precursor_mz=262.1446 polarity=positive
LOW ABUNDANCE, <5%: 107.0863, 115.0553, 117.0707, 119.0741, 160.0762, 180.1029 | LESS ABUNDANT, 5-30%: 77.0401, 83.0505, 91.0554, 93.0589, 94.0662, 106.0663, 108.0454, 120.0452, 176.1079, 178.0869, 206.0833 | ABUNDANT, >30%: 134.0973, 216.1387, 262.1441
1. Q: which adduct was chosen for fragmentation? [M+H]+
2. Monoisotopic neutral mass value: 261.1365
3. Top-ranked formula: C15H19NO3
4. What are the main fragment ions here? 216.1387 C14H18NO+; 206.0833 C11H12NO3+; 134.0973 C9H12N+
5. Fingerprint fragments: 77.0401 = phenyl
6. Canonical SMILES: c1(C(C)(C)C(=O)O)ccc(NC(=O)C2CC2C)cc1
7. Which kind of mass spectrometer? Bruker timsTOF Pro 2
8. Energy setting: 20/40/60 eV combined
9. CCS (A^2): 168.8
